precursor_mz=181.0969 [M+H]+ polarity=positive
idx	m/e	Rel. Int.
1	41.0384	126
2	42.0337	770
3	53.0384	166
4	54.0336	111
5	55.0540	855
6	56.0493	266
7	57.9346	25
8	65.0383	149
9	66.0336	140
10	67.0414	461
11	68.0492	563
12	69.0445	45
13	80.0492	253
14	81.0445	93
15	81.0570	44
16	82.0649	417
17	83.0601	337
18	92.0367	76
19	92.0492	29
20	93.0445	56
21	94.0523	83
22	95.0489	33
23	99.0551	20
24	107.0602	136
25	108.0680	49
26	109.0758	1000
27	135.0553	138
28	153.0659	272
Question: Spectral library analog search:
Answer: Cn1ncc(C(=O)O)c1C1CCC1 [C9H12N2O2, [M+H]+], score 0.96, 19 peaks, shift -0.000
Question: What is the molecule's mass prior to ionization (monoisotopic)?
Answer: 180.0899
Question: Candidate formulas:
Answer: C9H12N2O2 (-1.4 ppm), C4H13ClN6 (+3.3 ppm)
Question: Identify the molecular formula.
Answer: C9H12N2O2
Question: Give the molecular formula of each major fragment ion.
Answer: 153.0659 C7H9N2O2+, 109.0758 C6H9N2+, 83.0601 C4H7N2+, 55.0540 C4H7+, 53.0384 C4H5+
Question: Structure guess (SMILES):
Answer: Cn1ncc(C2CCC2)c1C(=O)O
Question: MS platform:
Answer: Orbitrap ID-X
Question: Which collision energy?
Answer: 60% (normalized)
